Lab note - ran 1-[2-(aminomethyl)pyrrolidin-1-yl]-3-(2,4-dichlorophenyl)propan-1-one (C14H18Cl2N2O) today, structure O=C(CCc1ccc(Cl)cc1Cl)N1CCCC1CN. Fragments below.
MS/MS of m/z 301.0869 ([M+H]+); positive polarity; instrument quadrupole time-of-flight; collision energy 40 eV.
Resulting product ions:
below 5%:
101.108 [C5H13N2+] / 102.047 [C8H6+]
5-30%:
137.016 [C8H6Cl+] / 218.014 [C9H10Cl2NO+] / 284.061 [C14H16Cl2NO+]
above 30% of base peak:
84.081 [C5H10N+] / 158.977 [C7H5Cl2+] / 172.993 [C8H7Cl2+]
Ion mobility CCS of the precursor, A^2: 162.2
